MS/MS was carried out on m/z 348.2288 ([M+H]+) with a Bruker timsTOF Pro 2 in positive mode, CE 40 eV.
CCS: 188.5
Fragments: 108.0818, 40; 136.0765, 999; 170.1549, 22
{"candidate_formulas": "C19H29N3O3 (+1.8 ppm), C17H34NO4P (-2.9 ppm), C18H34ClNO3 (-3.5 ppm), C24H29NO (-9.8 ppm); 20 CHNOPSFCl formulas within 10 ppm", "formula": "C19H29N3O3", "precursor_ion": "C19H30N3O3+", "groups": "urea; pyridine", "smiles": "Cc1ccc(CNC(=O)N2CC3(CCOCC3)C2C(C)C)c(=O)n1C"}
